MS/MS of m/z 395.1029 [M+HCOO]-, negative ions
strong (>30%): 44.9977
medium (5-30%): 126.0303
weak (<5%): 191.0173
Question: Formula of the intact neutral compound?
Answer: C15H18N4O4S
Question: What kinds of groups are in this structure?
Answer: ester, sulfonamide, benzene ring
Question: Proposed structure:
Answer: c1cc(C)c(C(=O)OCC)cc1S(=O)(=O)N1CCn2cnnc2C1
Question: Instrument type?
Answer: Orbitrap ID-X
Question: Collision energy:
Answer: NCE 60
